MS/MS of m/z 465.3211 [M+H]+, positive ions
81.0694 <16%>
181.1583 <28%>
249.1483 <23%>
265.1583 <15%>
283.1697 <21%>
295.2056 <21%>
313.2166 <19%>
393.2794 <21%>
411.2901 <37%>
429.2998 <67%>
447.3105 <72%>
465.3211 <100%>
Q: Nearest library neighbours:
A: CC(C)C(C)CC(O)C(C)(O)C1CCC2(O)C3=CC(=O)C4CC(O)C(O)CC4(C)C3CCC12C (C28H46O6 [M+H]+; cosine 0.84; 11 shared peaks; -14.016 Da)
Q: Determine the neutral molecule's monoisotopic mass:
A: 464.3138
Q: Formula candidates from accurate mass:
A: C27H44O6 (+0.1 ppm), C28H45FO2S (+3.0 ppm), C22H46Cl2N6 (-4.9 ppm); 28 CHNOPSFCl formulas within 5 ppm
Q: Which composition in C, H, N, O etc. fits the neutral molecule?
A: C27H44O6
Q: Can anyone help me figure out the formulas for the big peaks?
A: 447.3105 C27H43O5+, 429.2998 C27H41O4+, 411.2901 C27H39O3+, 393.2794 C27H37O2+, 313.2166 C21H29O2+, 283.1697 C19H23O2+, 249.1483 C15H21O3+, 181.1583 C12H21O+
Q: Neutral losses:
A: H2O (water) to 447.3105, H4O2 (two waters) to 429.2998
Q: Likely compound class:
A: Steroids and steroid derivatives
Q: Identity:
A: Ponasterone A
Q: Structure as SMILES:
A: CC(C)CCC(O)C(C)(O)C1CCC2(O)C3=CC(=O)C4CC(O)C(O)CC4(C)C3CCC12C
Q: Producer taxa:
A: Taxus cuspidata, Taxus brevifolia and 6 more
Q: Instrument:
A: Orbitrap ID-X
Q: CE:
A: NCE 20
